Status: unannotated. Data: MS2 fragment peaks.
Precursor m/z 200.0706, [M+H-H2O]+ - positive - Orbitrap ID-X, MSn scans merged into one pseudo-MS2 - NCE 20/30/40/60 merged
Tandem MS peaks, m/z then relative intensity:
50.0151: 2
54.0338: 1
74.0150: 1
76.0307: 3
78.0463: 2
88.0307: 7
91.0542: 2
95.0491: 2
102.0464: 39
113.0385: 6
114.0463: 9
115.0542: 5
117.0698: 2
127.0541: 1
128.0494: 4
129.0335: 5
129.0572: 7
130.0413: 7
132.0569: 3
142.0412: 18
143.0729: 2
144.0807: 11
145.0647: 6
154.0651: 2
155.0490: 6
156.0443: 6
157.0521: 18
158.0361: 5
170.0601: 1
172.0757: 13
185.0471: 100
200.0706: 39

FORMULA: C12H11NO3
SMILES: COc1ccccc1-c1c[nH]cc1C(=O)O
